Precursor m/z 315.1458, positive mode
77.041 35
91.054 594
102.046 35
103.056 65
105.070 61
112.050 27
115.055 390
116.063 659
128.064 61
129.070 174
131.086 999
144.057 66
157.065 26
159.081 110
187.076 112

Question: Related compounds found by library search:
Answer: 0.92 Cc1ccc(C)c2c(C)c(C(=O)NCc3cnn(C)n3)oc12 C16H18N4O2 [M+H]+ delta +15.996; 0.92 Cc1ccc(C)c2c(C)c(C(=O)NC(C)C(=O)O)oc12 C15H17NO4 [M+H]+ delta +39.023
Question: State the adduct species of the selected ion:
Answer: [M+H]+
Question: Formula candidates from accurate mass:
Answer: C15H26Cl2F2 (+1.8 ppm), C16H18N4O3 (+2.0 ppm), C12H23FO8 (+2.6 ppm), C10H19N8O2P (+5.3 ppm), C14H15FN8 (-5.9 ppm); 41 CHNOPSFCl formulas within 10 ppm
Question: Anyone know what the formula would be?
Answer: C16H18N4O3
Question: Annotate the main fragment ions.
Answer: 131.086 C10H11+, 116.063 C9H8+, 115.055 C9H7+
Question: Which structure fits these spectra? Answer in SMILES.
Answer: Cc1ccc(C)c2c(C)c(C(=O)NCCc3n[nH]c(=O)[nH]3)oc12
Question: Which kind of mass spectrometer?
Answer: Bruker timsTOF Pro 2
Question: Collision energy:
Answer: 60 eV
Question: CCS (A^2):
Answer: 182.0
